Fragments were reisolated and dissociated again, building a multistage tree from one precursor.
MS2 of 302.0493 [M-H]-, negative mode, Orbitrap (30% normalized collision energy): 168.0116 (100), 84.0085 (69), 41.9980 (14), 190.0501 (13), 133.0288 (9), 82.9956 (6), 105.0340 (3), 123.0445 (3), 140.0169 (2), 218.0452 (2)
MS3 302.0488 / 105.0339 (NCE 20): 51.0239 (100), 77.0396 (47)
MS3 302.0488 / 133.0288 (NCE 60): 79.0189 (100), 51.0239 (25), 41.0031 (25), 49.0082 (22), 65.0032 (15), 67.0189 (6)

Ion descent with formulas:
C15H12NO4S-, minus C8H7NO3S gives C7H5O-
C15H12NO4S-, minus C7H7NO2S gives C8H5O2-
1. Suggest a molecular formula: C15H13NO4S
2. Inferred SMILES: O=C(NCC(O)c1ccc(-c2ccco2)o1)c1cccs1
